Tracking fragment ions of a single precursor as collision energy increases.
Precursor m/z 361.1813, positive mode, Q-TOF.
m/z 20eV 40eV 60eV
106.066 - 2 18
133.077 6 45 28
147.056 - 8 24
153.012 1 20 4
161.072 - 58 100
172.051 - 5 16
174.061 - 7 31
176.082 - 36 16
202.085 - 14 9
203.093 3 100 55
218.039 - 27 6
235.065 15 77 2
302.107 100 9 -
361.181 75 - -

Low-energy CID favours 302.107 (C14H16N5OS+), whereas high-energy CID favours 161.072 (C9H9N2O+).
adduct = [M+H]+
fragments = 302.107 C14H16N5OS+; 176.082 C9H10N3O+; 172.051 C9H6N3O+; 161.072 C9H9N2O+; 147.056 C8H7N2O+; 133.077 C8H9N2+; 106.066 C7H8N+
formula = C17H24N6OS
smiles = CC(C)NC(=O)c1cnn2c1CC(CNc1nc(C3CC3)ns1)CC2
